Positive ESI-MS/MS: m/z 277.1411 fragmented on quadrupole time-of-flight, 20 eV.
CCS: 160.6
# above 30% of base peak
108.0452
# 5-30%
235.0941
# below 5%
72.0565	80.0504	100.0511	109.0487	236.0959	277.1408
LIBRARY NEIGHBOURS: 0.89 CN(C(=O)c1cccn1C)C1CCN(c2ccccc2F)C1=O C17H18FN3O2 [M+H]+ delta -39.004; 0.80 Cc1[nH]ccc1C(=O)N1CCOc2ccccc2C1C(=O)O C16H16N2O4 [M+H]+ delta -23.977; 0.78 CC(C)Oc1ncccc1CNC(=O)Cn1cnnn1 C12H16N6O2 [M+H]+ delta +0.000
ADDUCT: [M+H]+
NEUTRAL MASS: 276.1335
FORMULA: C12H16N6O2
RDBE: 8
SMILES: CC(C)Oc1ccc(CNC(=O)Cn2cnnn2)cn1
NAME: N-{[6-(propan-2-yloxy)pyridin-3-yl]methyl}-2-(1H-1,2,3,4-tetrazol-1-yl)acetamide
